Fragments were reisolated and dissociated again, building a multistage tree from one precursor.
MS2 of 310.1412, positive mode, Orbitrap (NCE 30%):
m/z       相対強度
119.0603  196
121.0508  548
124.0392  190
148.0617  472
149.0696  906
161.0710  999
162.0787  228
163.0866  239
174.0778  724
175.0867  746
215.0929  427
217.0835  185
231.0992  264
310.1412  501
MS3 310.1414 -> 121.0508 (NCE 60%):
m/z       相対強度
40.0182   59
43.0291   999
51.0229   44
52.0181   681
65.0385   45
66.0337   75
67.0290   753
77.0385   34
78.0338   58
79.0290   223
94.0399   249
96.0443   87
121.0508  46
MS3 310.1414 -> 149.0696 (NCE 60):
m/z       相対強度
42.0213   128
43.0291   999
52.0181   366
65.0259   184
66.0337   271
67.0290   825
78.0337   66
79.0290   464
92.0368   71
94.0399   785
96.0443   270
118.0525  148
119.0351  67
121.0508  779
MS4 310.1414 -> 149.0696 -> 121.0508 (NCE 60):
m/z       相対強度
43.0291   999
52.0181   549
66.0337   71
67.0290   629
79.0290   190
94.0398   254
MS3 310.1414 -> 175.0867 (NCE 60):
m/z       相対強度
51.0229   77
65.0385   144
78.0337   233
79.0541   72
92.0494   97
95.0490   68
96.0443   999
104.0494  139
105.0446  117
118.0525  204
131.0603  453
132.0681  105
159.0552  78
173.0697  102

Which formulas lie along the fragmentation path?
C15H16N7O+ -(C10H11N3O)-> C5H5N4+
C15H16N7O+ -(C9H9N2O)-> C6H7N5+ -(CH2N)-> C5H5N4+
C15H16N7O+ -(C5H5N5)-> C10H11N2O+
Precursor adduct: [M+H]+. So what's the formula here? C15H15N7O. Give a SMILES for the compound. CN(C(=O)c1ccccn1)C1CN(c2ccc3nncn3n2)C1.
